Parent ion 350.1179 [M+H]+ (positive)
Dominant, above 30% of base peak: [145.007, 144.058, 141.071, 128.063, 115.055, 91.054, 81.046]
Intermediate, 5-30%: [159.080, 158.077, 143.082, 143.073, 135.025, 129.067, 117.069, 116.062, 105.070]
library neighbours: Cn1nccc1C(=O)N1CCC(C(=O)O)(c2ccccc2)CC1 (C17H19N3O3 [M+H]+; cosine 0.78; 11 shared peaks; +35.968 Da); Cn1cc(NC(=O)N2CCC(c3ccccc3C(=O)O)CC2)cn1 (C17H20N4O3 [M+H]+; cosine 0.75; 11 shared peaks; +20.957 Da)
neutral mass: 349.1096
candidate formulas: C16H16F5NO2 (+1.4 ppm), C16H19N3O4S (+2.9 ppm), C16H19F4NOS (-4.9 ppm); 88 CHNOPSFCl formulas within 10 ppm
formula: C16H19N3O4S
precursor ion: C16H20N3O4S+
fragments: 145.007 C4H5N2O2S+, 128.063 C10H8+, 115.055 C9H7+, 91.054 C7H7+, 81.046 C4H5N2+
diagnostic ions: 91.054 = benzyl/tropylium
smiles: Cc1cccc(C2CN(S(=O)(=O)c3cnn(C)c3)CC2C(=O)O)c1
instrument: Bruker timsTOF Pro 2
collision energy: 60 eV
ccs: 268.6
